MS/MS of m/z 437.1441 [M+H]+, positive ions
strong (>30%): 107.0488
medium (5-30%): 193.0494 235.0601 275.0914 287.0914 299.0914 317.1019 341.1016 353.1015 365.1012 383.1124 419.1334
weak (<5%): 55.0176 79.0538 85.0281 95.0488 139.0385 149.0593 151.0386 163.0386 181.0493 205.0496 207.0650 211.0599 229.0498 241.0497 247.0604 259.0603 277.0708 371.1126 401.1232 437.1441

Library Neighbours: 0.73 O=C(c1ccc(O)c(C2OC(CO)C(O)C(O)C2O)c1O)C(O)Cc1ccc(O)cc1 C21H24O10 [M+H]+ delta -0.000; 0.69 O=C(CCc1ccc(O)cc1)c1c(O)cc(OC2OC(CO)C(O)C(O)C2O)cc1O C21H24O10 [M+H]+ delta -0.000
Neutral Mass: 436.1369
Candidate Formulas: C21H24O10 (-0.3 ppm), C13H26ClFN4O9 (-0.9 ppm), C24H25N2O2PS (-1.4 ppm), C31H17FN2 (-1.7 ppm), C16H24F4O9 (+2.7 ppm); 124 CHNOPSFCl formulas within 5 ppm
Formula: C21H24O10
Precursor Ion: C21H25O10+
Neutral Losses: C6H10O5 (an anhydrohexose) to 275.0914
Class: Phenylpropanoids and polyketides > Linear 1,3-diarylpropanoids
Np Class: Shikimates and Phenylpropanoids / Flavonoids / Chalcones
Groups: ketone; phenol; alcohol; benzene ring
Smiles: O=C(CCc1ccc(O)cc1)c1c(O)cc(O)c(C2OC(CO)C(O)C(O)C2O)c1O
Name: Nothofagin
Main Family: Fabaceae
Instrument: Orbitrap ID-X
Collision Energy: merged NCE 15/20/60
